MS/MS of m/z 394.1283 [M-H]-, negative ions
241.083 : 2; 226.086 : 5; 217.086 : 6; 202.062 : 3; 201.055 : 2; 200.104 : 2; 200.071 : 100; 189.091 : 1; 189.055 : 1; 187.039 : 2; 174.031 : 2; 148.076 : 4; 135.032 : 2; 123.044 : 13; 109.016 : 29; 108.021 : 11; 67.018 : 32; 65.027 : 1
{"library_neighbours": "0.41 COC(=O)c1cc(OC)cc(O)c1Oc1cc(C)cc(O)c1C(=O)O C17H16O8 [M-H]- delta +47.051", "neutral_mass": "395.1369", "formula": "C22H21NO6", "fragments": "226.086 C14H12NO2-, 217.086 C13H13O3-, 200.071 C12H10NO2-, 148.076 C9H10NO-, 109.016 C5H3NO2-", "groups": "carboxylic acid; amide; methoxy; benzene ring", "smiles": "COc1ccc2c(C)c(CCC(=O)NC(C(=O)O)c3ccccc3)c(=O)oc2c1", "name": "2-[3-(7-METHOXY-4-METHYL-2-OXO-2H-CHROMEN-3-YL)PROPANAMIDO]-2-PHENYLACETIC ACID", "instrument": "Orbitrap ID-X", "collision_energy": "NCE 60%"}
